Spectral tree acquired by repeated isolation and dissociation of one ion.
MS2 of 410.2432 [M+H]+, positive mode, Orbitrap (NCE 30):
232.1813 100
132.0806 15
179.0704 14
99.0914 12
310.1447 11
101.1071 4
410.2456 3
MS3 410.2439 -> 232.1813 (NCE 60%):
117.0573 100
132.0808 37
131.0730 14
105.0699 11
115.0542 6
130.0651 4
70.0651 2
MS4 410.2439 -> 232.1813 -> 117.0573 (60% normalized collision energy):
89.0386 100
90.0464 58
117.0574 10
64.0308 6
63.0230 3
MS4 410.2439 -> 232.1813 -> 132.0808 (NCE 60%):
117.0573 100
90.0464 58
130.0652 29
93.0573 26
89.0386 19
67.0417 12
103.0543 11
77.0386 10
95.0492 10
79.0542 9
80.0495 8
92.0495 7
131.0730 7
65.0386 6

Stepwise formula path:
C24H32N3O3+ -(C10H10O3)-> C14H22N3+ -(C6H15N2)-> C8H7N+
C24H32N3O3+ -(C10H10O3)-> C14H22N3+ -(C5H12N2)-> C9H10N+
Which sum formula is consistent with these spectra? C24H31N3O3. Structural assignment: CC(C)c1cc(C(=O)N2Cc3ccc(CN4CCN(C)CC4)cc3C2)c(O)cc1O. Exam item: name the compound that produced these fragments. Onalespib.
